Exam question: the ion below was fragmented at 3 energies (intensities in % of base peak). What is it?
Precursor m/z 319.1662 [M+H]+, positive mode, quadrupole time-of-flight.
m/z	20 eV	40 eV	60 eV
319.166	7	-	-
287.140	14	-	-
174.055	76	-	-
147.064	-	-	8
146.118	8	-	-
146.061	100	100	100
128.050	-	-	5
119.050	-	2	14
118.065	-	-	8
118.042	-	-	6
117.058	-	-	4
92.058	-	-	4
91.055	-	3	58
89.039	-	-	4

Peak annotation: 287.140 C16H19N2O3+, 174.055 C10H8NO2+, 146.061 C9H8NO+, 119.050 C8H7O+, 91.055 C7H7+
So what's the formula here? C17H22N2O4
Report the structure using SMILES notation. COCCC1COCCN1C(=O)CN1Cc2ccccc2C1=O
